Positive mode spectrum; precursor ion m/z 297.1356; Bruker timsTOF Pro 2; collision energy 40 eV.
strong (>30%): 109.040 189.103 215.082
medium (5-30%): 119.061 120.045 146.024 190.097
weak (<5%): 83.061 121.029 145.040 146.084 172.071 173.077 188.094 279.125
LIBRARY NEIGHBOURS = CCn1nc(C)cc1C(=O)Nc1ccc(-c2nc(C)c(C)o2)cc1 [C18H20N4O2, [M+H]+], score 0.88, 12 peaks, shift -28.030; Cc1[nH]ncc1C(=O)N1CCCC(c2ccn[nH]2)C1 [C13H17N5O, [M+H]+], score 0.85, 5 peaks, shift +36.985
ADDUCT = [M+H]+
FORMULA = C16H16N4O2
PRECURSOR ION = C16H17N4O2+
SMILES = Cc1cc(C(=O)Nc2ccc(-c3nc(C)c(C)o3)cc2)[nH]n1
